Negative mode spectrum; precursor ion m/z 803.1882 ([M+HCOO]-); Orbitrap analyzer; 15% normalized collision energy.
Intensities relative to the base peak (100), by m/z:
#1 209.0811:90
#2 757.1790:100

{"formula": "C32H38O21", "precursor_ion": "C33H39O23-", "class": "Flavonoid glycosides", "smiles": "O=c1c(OC2OC(CO)C(O)C(OC3OC(CO)C(O)C(O)C3OC3OCC(O)C(O)C3O)C2O)c(-c2ccc(O)c(O)c2)oc2cc(O)cc(O)c12"}
